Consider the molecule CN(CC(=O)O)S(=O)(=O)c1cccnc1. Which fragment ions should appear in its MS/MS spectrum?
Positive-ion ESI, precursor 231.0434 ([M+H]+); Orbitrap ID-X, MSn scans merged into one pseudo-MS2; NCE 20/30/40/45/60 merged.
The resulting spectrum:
51.0229 14
52.0307 7
53.0385 32
68.0493 10
78.0337 48 C5H4N+
79.0414 81 C5H5N+
80.0493 48 C5H6N+
96.0442 16
141.9956 9 C5H4NO2S+
144.0112 40 C5H6NO2S+
185.0378 18 C7H9N2O2S+
231.0430 100 C8H11N2O4S+
